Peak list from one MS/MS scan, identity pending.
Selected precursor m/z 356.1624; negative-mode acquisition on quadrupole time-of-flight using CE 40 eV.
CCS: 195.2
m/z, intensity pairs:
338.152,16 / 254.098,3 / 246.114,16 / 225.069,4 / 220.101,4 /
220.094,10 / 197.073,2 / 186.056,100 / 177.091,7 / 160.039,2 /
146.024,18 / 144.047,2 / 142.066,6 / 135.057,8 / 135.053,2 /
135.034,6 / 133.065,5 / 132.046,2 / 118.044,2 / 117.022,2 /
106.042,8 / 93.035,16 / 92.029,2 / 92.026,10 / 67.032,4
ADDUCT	[M-H]-
FORMULA	C19H23N3O4
SMILES	c1(C(=O)NC2CC(O)C2n2cccn2)ccc(OC2CCOCC2)cc1
NAME	N-[(1S,2R,3R)-3-hydroxy-2-(1H-pyrazol-1-yl)cyclobutyl]-4-(oxan-4-yloxy)benzamide
